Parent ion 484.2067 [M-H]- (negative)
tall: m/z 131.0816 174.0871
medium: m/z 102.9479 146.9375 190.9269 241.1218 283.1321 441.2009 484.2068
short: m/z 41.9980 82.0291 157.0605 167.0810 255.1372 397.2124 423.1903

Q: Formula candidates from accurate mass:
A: C18H28FN9O6 (-1.4 ppm), C18H31ClF3N7O3 (+2.2 ppm), C25H31N3O7 (-4.6 ppm); 103 CHNOPSFCl formulas within 5 ppm
Q: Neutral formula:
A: C25H31N3O7
Q: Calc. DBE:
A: 12
Q: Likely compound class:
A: Coumarins and derivatives
Q: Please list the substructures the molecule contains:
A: carboxylic acid, amide, urea, benzene ring, furan
Q: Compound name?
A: EiM07-29236
Q: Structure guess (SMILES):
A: Cc1c(CC(=O)NC(CCCNC(N)=O)C(=O)O)c(=O)oc2c(C)c3occ(C(C)(C)C)c3cc12
Q: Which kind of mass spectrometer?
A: Orbitrap ID-X
Q: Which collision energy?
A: NCE 20/30/60 merged
